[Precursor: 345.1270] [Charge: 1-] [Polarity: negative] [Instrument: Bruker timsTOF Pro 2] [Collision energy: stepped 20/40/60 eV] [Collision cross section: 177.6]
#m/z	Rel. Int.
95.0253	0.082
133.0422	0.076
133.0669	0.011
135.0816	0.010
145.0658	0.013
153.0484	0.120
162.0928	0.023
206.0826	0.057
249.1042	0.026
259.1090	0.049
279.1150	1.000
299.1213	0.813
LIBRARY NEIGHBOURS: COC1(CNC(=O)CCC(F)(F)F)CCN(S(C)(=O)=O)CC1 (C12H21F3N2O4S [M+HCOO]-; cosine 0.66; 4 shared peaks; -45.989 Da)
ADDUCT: [M+HCOO]-
CANDIDATE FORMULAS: C14H18F2N2O3 (+0.8 ppm), C14H18F6 (-8.2 ppm), C8H21ClN6O4 (-8.3 ppm); 37 CHNOPSFCl formulas within 10 ppm
FORMULA: C14H18F2N2O3
FRAGMENTS: 299.1213 C14H17F2N2O3-; 279.1150 C14H16FN2O3-; 259.1090 C14H15N2O3-; 153.0484 C4H7F2N2O2-; 133.0422 C4H6FN2O2-
SMILES: O=C(NCC1CCOc2ccccc21)NCC(F)(F)CO
